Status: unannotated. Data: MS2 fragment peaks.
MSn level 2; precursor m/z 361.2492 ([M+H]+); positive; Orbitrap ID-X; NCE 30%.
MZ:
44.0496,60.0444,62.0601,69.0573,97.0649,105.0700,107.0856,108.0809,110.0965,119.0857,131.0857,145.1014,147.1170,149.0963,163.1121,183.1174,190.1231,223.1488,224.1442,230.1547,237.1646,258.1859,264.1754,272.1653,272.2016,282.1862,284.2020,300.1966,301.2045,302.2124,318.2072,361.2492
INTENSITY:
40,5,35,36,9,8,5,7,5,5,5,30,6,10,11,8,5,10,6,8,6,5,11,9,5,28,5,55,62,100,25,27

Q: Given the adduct [M+H]+, what is the neutral mass? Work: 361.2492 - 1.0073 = 360.2419 Da.
Formula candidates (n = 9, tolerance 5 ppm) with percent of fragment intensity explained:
C14H32N8OS -0.2 ppm, 77%
C21H32N2O3 +1.8 ppm, 89%
C16H33ClN6O +4.1 ppm, 77%
C15H33N6O2P +4.6 ppm, 86%
Fragment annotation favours C21H32N2O3, with a +1.8 ppm error and RDBE of 7.
Explained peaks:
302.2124 C19H28NO2+, loss of C2H5NO
301.2045 C19H27NO2+, loss of C2H6NO
300.1966 C19H26NO2+, loss of C2H7NO
69.0573 C4H7N+, loss of C17H26NO3
44.0496 C2H6N+, loss of C19H27NO3
For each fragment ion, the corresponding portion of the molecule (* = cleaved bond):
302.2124 *N=C1CCC2(C)C(C1)C(=O)CC1C3CCC(=O)C3(C)CCC12
301.2045 *N=C1CCC2(C)C(C1)C(=O)CC1C3CCC(=O)C3(C)CCC12
300.1966 *N=C1CCC2(C)C(C1)C(=O)CC1C3CCC(=O)C3(C)CCC12
Assigned: Istaroxime / C21H32N2O3 / CC12CCC3C(CC(=O)C4CC(=NOCCN)CCC43C)C1CCC2=O
What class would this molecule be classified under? Steroids and steroid derivatives / Androstane steroids
